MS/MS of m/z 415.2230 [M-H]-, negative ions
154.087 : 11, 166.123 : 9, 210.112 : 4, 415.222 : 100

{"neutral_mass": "416.2311", "candidate_formulas": "C23H32N2O5 (-2.0 ppm), C21H31F3N2O3 (+3.8 ppm), C16H29F5N6O (-4.9 ppm); 43 CHNOPSFCl formulas within 5 ppm", "formula": "C23H32N2O5", "name": "Ramipril (Altace)", "smiles": "CCOC(=O)C(CCc1ccccc1)NC(C)C(=O)N1C(C(=O)O)CC2CCCC21", "instrument": "Orbitrap ID-X", "collision_energy": "NCE 20"}
